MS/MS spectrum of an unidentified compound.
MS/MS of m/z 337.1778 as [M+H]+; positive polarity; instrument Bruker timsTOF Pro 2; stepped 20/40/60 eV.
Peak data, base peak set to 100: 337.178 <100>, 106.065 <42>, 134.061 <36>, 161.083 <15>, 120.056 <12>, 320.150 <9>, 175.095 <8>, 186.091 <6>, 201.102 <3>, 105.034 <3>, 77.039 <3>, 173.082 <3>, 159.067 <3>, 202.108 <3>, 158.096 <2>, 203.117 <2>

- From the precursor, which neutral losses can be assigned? H3N (ammonia) to 320.150
- Neutral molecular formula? C18H20N6O
- Best-matching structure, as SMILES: NC(=O)c1ccc(CN2CCC(Nc3ccc4nccn4n3)C2)cc1
- Proper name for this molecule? 4-{[3-({imidazo[1,2-b]pyridazin-6-yl}amino)pyrrolidin-1-yl]methyl}benzamide
